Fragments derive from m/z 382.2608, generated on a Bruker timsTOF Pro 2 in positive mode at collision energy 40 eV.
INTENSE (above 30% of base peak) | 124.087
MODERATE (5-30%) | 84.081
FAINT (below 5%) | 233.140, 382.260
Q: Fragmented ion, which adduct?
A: [M+H]+
Q: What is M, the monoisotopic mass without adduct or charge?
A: 381.2529
Q: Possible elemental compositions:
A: C22H31N5O (+1.7 ppm), C18H36FNO6 (+2.2 ppm), C14H35N7O3S (+3.4 ppm), C17H37FN3O3P (-5.6 ppm), C22H36FNOS (+8.8 ppm); 23 CHNOPSFCl formulas within 10 ppm
Q: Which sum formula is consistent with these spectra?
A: C22H31N5O
Q: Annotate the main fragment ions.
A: 124.087 C6H10N3+, 84.081 C5H10N+
Q: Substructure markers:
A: 84.081 = tetrahydropyridinium (piperidine type)
Q: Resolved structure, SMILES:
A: Cc1ccc(CCNC(=O)N2CCCCC2c2nnc3n2CCCC3)c(C)c1
